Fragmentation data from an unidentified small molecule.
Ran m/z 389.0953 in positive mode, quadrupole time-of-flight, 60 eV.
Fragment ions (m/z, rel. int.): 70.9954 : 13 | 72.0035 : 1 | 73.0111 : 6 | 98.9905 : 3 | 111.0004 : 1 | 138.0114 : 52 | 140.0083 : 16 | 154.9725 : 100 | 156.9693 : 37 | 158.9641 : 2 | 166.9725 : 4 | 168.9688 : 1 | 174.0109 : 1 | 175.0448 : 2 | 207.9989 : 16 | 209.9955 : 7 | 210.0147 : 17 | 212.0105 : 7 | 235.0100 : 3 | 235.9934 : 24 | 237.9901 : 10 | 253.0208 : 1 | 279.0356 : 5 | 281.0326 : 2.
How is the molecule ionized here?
[M+H]+
Proposed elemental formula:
C17H17ClN6OS
Enter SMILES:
Cc1nc(-c2ccc(Cl)cc2)sc1C(=O)NC(C)c1nnnn1C1CC1
